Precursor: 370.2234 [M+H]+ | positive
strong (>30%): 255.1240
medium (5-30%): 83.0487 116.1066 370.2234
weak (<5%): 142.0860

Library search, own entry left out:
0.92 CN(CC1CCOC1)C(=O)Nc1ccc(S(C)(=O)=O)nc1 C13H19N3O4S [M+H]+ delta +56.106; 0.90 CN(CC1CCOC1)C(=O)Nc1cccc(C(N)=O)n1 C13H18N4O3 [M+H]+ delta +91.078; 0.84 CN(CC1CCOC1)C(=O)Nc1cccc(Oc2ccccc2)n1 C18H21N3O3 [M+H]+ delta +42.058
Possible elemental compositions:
C20H27N5O2 (-1.0 ppm), C17H33F2NO3S (+3.3 ppm), C14H32ClN5O4 (+5.0 ppm); 17 CHNOPSFCl formulas within 5 ppm
Identify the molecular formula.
C20H27N5O2
Fragment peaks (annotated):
255.1240 C14H15N4O+, 116.1066 C6H14NO+, 83.0487 C5H7O+
Structure, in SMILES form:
CN(C(=O)N1CCC(c2nc(-c3ccccc3)n[nH]2)CC1)C1CCOCC1
Instrument:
Orbitrap ID-X
Which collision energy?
NCE 20%
